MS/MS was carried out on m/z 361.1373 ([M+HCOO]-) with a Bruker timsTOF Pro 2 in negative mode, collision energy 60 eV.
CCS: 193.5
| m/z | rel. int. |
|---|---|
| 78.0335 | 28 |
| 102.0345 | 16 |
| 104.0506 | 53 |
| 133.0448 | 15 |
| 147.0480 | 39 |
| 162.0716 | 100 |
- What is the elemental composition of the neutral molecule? C18H18F2N2O
- Can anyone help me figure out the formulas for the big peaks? 162.0716 C10H9FN-; 133.0448 C9H6F-; 104.0506 C7H6N-; 78.0335 C5H4N-
- Which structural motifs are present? amide, benzene ring, pyridine, aryl fluoride
- Identify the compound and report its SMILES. O=C(CCc1ccncc1)NCC1(c2ccc(F)cc2F)CC1
- Which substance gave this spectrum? N-{[1-(2,4-difluorophenyl)cyclopropyl]methyl}-3-(pyridin-4-yl)propanamide
